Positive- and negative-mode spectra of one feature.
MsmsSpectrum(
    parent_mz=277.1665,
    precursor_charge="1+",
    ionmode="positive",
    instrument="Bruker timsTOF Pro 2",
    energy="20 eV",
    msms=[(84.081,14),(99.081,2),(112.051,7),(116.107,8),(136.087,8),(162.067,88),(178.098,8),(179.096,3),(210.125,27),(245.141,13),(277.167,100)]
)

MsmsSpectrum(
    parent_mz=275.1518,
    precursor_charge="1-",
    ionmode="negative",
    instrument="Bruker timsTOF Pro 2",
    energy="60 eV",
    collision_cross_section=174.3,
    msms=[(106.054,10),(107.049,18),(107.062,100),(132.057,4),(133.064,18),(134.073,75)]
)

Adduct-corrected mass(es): 276.1592 from 277.1665 as [M+H]+; 276.1591 from 275.1518 as [M-H]-.
{"formula": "C14H20N4O2", "fragments": "from the [M+H]+ precursor, 245.141 C13H17N4O+; 162.067 C8H8N3O+; 136.087 C7H10N3+; 116.107 C6H14NO+; 84.081 C5H10N+", "name": "1-(2-cyclopropylpyrimidin-5-yl)-3-[(1-methoxycyclobutyl)methyl]urea", "smiles": "COC1(CNC(=O)Nc2cnc(C3CC3)nc2)CCC1"}
